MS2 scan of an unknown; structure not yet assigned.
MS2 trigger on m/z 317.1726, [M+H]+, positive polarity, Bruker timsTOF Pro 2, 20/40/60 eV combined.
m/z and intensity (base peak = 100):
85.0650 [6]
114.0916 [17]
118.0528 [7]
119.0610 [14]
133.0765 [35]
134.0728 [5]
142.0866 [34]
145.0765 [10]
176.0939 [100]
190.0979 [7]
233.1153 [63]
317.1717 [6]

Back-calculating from [M+H]+, 317.1726 - 1.0073 yields a neutral mass of 316.1653 Da.
32 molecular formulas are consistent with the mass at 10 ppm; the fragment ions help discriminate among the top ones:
C15H20N6O2 +1.7 ppm, 100%
C13H25N4O3P -3.5 ppm, 94%
C14H24N2O6 +6.0 ppm, 76%
C13H19F3N6 +9.5 ppm, 81%
Going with C15H20N6O2 here - most fragments fit it, +1.7 ppm off, RDBE 9.
Given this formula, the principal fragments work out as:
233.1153 C10H13N6O+, loss of C5H8O
176.0939 C8H10N5+, loss of C7H11NO2
142.0866 C7H12NO2+, loss of C8H9N5
133.0765 C8H9N2+, loss of C7H12N4O2
119.0610 C7H7N2+, loss of C8H14N4O2
118.0528 C7H6N2+, loss of C8H15N4O2
114.0916 C6H12NO+, loss of C9H9N5O
Explained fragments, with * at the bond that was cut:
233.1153 *NCC(=O)Nc1cccc(-c2nnnn2C)c1
176.0939 *Nc1cccc(-c2nnnn2C)c1
142.0866 *C(=O)CNC(=O)C(C)(C)C
114.0916 *CNC(=O)C(C)(C)C
Annotation: Cn1nnnc1-c1cccc(NC(=O)CNC(=O)C(C)(C)C)c1, C15H20N6O2
